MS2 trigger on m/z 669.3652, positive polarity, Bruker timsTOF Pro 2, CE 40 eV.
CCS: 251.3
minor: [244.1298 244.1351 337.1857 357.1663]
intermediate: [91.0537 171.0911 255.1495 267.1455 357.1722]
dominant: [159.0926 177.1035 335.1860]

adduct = [2M+H]+
neutral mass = 334.1794
diagnostic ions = 91.0537 = benzyl/tropylium
formula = C20H22N4O
groups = amide, aniline nitrogen, benzene ring, pyrazole
smiles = CC(=O)Nc1cc(NCc2cnn(Cc3ccccc3)c2)ccc1C
name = N-(5-{[(1-benzyl-1H-pyrazol-4-yl)methyl]amino}-2-methylphenyl)acetamide
